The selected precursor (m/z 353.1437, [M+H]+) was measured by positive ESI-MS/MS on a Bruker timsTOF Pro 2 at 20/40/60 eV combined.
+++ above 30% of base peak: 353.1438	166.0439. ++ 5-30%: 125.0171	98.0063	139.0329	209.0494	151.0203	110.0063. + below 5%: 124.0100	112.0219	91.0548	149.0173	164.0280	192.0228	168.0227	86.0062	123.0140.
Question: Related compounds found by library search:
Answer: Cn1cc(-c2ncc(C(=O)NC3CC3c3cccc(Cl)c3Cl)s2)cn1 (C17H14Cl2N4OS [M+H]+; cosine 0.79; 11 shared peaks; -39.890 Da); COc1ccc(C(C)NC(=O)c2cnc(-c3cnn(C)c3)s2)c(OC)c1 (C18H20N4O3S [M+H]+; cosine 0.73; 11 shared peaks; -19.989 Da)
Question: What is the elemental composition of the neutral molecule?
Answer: C19H20N4OS
Question: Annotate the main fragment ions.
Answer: 209.0494 C8H9N4OS+, 166.0439 C7H8N3S+, 139.0329 C6H7N2S+, 125.0171 C5H5N2S+, 124.0100 C5H4N2S+
Question: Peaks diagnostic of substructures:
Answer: 91.0548 = benzyl/tropylium
Question: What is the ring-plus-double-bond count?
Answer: 12
Question: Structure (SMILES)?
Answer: Cn1cc(-c2ncc(C(=O)NC3CCCC3c3ccccc3)s2)cn1
